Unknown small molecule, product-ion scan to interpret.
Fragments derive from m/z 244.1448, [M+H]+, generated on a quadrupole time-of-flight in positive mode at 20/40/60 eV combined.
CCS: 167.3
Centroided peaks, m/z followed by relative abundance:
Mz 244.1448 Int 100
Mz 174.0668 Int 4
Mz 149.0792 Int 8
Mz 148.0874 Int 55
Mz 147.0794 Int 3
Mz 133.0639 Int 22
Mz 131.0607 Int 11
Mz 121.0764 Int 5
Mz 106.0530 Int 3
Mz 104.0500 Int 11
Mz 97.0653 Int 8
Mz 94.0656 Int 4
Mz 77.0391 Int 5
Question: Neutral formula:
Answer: C14H17N3O
Question: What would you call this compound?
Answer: (1S)-2,2-dimethyl-N-(4-methyl-1H-indazol-6-yl)cyclopropane-1-carboxamide
Question: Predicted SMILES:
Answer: Cc1cc(NC(=O)C2CC2(C)C)cc2[nH]ncc12
